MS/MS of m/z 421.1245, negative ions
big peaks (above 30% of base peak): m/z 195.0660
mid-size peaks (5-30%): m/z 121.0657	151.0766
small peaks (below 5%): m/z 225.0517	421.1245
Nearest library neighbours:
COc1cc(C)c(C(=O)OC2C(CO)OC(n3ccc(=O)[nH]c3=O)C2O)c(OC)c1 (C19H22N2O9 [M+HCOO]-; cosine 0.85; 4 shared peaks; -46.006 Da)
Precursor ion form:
[M-H]-
Which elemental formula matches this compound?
C19H22N2O9
What's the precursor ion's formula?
C19H21N2O9-
Natural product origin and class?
Carbohydrates > Nucleosides > Pyrimidine nucleos(t)ides
Suggested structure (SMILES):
COc1cc(C)c(C(=O)OC2C(O)C(CO)OC2n2ccc(=O)[nH]c2=O)c(OC)c1
Can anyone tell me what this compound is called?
kipukasin E
Which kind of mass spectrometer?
Orbitrap ID-X
CE:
merged NCE 15/20/60
